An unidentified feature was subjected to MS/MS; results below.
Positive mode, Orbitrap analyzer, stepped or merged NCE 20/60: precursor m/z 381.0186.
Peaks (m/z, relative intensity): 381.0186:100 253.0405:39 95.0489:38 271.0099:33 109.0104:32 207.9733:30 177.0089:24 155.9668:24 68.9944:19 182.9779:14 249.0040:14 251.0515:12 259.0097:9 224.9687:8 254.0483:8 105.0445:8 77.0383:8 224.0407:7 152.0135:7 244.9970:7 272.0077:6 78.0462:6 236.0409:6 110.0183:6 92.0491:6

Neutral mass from [M+H]+: 381.0186 - 1.0073 = 380.0113 Da.
Entry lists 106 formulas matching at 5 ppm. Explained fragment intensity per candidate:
C13H11F3N2O4S2 +0.2 ppm, 92%
C16H8ClF3N4S +0.8 ppm, 90%
C11H6ClFN10OS -1.6 ppm, 89%
The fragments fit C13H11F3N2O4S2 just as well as C16H8ClF3N4S, but the true formula is C16H8ClF3N4S (+0.8 ppm, RDBE 13).
Interpreting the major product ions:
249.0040 C10H3F2N4S+, loss of C6H6ClF
109.0104 C6H5S+, loss of C10H4ClF3N4
77.0383 C6H5+, loss of C10H4ClF3N4S; phenyl
68.9944 CF3+, loss of C15H9ClN4S
Matched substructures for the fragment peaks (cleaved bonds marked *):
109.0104 *Sc1ccccc1
77.0383 *c1ccccc1
68.9944 *C(F)(F)F
Candidate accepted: FC(F)(F)c1nnc2c(Sc3ccccc3)nc3ccc(Cl)cc3n12, C16H8ClF3N4S.
